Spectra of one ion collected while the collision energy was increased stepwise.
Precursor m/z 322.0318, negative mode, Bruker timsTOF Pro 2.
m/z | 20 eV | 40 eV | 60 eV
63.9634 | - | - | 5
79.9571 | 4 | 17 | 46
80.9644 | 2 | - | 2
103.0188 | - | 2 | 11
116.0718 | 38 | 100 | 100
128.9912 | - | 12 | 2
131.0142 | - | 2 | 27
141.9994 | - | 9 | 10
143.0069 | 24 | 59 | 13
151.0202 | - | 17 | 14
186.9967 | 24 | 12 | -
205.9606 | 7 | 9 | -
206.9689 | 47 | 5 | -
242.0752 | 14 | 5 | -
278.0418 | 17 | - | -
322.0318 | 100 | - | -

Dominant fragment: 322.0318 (C12H14ClFNO4S-) at low energy, 116.0718 (C5H10NO2-) at high energy.
What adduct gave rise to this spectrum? [M-H]-
Write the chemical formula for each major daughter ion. 278.0418 C11H14ClFNO2S-; 206.9689 C7H5ClFO2S-; 143.0069 C7H5ClF-; 128.9912 C6H3ClF-; 116.0718 C5H10NO2-; 79.9571 O3S-
What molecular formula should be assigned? C12H15ClFNO4S
Compound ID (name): 2-[N-propyl(3-chloro-4-fluorophenyl)methanesulfonamido]acetic acid
Resolved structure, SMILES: CCCN(CC(=O)O)S(=O)(=O)Cc1ccc(F)c(Cl)c1
